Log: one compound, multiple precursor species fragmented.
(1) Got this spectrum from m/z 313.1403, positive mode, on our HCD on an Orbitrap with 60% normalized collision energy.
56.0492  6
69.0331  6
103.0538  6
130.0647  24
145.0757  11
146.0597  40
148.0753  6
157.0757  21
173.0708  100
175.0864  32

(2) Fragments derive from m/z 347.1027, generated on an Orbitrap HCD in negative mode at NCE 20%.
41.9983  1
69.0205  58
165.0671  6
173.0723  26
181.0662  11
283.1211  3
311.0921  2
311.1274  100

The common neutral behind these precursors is 312.1330 from 313.1403 as [M+H]+; 312.1333 from 347.1027 as [M+Cl]-.
Elemental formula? C15H16N6O2
Which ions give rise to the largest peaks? from the [M+H]+ precursor, 175.0864 C10H11N2O+, 173.0708 C10H9N2O+, 157.0757 C10H9N2+, 146.0597 C9H8NO+, 130.0647 C9H8N+
Please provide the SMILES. Cc1cc(=O)[nH]c2cc(NC(=O)CCCn3cnnn3)ccc12
